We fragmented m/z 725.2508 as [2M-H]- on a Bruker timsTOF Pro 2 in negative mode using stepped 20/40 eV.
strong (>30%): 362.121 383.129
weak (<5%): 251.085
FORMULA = C19H19F2NO4
